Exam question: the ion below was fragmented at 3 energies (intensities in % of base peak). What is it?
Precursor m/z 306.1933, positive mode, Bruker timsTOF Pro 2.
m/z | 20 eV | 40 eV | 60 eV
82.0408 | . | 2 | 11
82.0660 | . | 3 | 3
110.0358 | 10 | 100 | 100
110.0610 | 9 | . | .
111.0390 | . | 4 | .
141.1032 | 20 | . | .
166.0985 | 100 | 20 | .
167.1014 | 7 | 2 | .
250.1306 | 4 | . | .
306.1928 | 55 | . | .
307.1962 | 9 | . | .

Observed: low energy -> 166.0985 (C8H12N3O+) base peak; high energy -> 110.0358 (C4H4N3O+) base peak.
ADDUCT	[M+H]+
FRAGMENTS	166.0985 C8H12N3O+, 141.1032 C7H13N2O+, 110.0358 C4H4N3O+, 82.0408 C3H4N3+
FORMULA	C15H23N5O2
SMILES	Cc1noc(C)c1CN(C)C(=O)Nc1cnn(CC(C)C)c1
